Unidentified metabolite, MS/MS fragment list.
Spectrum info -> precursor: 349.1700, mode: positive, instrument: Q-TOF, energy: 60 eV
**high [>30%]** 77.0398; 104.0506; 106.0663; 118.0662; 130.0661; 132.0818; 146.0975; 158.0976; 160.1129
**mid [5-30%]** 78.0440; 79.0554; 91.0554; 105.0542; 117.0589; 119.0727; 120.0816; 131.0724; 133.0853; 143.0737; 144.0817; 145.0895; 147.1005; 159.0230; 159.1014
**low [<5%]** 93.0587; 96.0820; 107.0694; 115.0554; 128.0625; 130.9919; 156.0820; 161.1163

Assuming [M+H]+, subtracting the adduct gives 349.1700 - 1.0073 = 348.1627 Da for the neutral.
Entry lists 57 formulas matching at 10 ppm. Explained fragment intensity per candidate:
C14H25FN4O3S -1.2 ppm, 97%
C17H24N4O2S +2.1 ppm, 97%
C15H26FN2O4P +3.7 ppm, 97%
C14H22F2N4O4 +5.2 ppm, 97%
C18H25N2O3P +7.0 ppm, 97%
Both C17H24N4O2S and C14H22F2N4O4 account for the product ions equally. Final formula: C17H24N4O2S (+2.1 ppm, RDBE 8).
Main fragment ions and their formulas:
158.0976 C11H12N+, loss of C6H13N3O2S
146.0975 C10H12N+, loss of C7H13N3O2S
132.0818 C9H10N+, loss of C8H15N3O2S
130.0661 C9H8N+, loss of C8H17N3O2S
106.0663 C7H8N+, loss of C10H17N3O2S
104.0506 C7H6N+, loss of C10H19N3O2S
77.0398 C6H5+, loss of C11H20N4O2S; phenyl
Putative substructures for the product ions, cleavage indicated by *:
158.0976 *C1CCCN(c2ccccc2)C1
146.0975 *CCCN(C*)c1ccccc1
77.0398 *c1ccccc1
This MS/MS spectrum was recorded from CCn1cc(S(=O)(=O)N(C)C2CCCN(c3ccccc3)C2)cn1, which has the formula C17H24N4O2S.
